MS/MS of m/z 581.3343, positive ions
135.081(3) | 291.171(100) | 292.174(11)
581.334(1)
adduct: [2M+H]+
formula: C16H22N2O3
fragments: 291.171 C16H23N2O3+
rdbe: 7
smiles: COc1cc(C)cc(CNC(=O)C2CC(C)CC(=O)N2)c1
instrument: Bruker timsTOF Pro 2
collision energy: 20 eV
ccs: 227.5
